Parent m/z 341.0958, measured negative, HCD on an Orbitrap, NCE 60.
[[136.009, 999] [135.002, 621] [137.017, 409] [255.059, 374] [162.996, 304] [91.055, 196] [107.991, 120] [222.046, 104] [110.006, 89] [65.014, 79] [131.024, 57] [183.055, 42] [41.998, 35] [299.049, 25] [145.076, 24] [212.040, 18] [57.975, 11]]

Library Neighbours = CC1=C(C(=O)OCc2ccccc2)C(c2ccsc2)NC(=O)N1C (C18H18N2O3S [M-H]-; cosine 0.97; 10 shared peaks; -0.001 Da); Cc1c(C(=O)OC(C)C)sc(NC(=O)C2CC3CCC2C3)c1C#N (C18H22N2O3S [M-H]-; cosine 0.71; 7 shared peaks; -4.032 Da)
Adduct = [M-H]-
Neutral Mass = 342.1038
Formula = C18H18N2O3S
Smiles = Cc1c(C(=O)OC(C)C)sc(NC(=O)Cc2ccccc2)c1C#N
